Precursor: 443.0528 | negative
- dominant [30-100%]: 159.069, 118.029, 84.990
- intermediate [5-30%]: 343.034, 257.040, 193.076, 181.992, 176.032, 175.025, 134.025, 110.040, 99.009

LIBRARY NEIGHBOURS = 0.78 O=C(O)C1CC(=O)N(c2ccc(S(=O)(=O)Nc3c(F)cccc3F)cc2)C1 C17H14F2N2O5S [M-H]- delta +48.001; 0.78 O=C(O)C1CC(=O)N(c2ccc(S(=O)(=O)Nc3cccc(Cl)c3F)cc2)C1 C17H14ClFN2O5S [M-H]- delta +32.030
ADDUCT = [M-H]-
FORMULA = C18H15F3N2O6S
PRECURSOR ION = C18H14F3N2O6S-
SMILES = O=C(O)C1CC(=O)N(c2ccc(S(=O)(=O)Nc3cccc(OC(F)(F)F)c3)cc2)C1
INSTRUMENT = Bruker timsTOF Pro 2
COLLISION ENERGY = 60 eV
CCS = 201.8
